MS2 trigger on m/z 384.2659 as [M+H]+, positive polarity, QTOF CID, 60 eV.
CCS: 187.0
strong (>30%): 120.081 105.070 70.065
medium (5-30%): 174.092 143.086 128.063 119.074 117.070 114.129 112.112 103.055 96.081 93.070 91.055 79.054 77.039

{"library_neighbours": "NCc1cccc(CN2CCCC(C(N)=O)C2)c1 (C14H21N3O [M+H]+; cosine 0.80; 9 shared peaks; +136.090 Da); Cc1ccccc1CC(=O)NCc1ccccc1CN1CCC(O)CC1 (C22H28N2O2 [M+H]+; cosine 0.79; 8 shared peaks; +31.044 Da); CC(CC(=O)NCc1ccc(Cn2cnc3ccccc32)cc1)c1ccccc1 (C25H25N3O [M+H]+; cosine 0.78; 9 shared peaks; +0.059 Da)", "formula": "C23H33N3O2", "diagnostic_ions": "91.055 = benzyl/tropylium, 77.039 = phenyl, 70.065 = pyrrolinium (proline/pyrrolidine immonium)", "smiles": "CC1CC(C)CN(Cc2ccc(CNC(=O)C3CC(=O)N(C4CC4)C3)cc2)C1", "name": "1-cyclopropyl-N-({4-[(3,5-dimethylpiperidin-1-yl)methyl]phenyl}methyl)-5-oxopyrrolidine-3-carboxamide"}
